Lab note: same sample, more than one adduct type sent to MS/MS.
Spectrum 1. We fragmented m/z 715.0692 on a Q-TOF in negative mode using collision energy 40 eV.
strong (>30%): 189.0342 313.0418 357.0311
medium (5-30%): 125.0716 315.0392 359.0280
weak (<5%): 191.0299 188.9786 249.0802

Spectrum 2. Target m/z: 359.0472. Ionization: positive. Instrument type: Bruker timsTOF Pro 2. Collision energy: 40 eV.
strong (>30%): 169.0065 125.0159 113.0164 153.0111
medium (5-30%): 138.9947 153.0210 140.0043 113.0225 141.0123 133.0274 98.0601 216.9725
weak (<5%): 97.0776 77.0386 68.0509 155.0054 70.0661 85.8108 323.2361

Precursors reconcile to 358.0382 from 715.0692 as [2M-H]-; 358.0399 from 359.0472 as [M+H]+.
{"formula": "C14H15ClN2O5S", "fragments": "from the [2M-H]- precursor, 313.0418 C13H14ClN2O3S-, 189.0342 C6H9N2O3S-, 125.0716 C6H9N2O-", "smiles": "C1(=O)CN(S(=O)(=O)c2cc(Cl)cc(C(=O)O)c2C)CN1C1CC1"}
